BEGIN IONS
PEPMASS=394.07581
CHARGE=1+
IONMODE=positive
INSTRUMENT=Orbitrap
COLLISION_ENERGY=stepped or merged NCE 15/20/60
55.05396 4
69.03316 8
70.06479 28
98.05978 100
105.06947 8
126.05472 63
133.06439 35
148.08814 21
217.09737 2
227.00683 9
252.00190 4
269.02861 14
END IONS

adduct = [M+H]+
formula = C17H20BrN3O3
smiles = CC(C)C(Oc1ccc(Br)cc1)c1noc(CN2CCCC2=O)n1
